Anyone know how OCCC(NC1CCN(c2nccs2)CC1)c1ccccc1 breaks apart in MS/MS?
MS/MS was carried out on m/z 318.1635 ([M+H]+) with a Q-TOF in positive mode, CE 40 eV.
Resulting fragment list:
91.055 (1.00)
105.070 (0.95)
167.064 (0.42)
113.017 (0.34)
117.070 (0.23)
184.091 (0.09)
139.033 (0.06)
103.055 (0.06)
